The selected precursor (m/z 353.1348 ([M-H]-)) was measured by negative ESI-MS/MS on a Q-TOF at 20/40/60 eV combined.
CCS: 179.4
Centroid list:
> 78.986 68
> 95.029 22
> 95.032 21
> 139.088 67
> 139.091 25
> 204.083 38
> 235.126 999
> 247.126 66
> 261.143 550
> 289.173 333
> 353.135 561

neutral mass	354.1413
precursor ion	C17H22FN2O3S-
fragments	289.173 C17H22FN2O-, 247.126 C14H16FN2O-, 235.126 C13H16FN2O-, 139.088 C7H11N2O-, 78.986 CH3O2S-
neutral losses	O2S (sulfur dioxide) to 289.173
formula	C17H23FN2O3S
rdbe	7
groups	amide; sulfone; tertiary amine; benzene ring; aryl fluoride
smiles	O=C(CN1CCS(=O)(=O)CC1)NC1(c2ccc(F)cc2)CCCC1
